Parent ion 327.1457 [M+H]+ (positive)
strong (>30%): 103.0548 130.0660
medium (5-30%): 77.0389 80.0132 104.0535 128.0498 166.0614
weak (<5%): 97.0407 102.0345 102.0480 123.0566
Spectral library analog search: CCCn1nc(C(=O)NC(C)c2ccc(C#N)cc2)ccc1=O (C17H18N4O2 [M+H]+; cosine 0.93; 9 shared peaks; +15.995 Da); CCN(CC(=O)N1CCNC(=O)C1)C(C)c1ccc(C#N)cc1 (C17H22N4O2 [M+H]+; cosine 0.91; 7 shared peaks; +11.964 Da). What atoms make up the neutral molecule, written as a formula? C17H18N4O3. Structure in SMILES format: COCCn1nc(C(=O)NC(C)c2ccc(C#N)cc2)ccc1=O. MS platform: Bruker timsTOF Pro 2. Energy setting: 60 eV. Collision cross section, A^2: 188.1.
